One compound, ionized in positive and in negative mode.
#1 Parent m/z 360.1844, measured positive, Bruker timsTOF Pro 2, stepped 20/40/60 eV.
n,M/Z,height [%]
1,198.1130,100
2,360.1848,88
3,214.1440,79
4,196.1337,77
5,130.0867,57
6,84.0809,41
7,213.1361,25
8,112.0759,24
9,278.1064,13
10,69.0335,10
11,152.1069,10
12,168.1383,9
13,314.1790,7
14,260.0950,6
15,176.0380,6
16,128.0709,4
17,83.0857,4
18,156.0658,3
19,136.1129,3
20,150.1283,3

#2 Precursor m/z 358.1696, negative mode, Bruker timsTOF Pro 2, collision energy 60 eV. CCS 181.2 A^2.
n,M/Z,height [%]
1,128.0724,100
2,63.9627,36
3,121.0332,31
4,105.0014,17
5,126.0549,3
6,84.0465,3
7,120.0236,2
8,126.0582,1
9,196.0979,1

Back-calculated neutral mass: 359.1771 from 360.1844 as [M+H]+; 359.1769 from 358.1696 as [M-H]-.
formula	C17H29NO5S
fragments	from the [M-H]- precursor, 128.0724 C6H10NO2-; 126.0549 C6H8NO2-; 121.0332 C4H9O2S-; 105.0014 C3H5O2S-; 63.9627 O2S-
smiles	CC(C)C(C(=O)N1CCC(C)(C(=O)O)C1)S(=O)(=O)C1CCCCC1
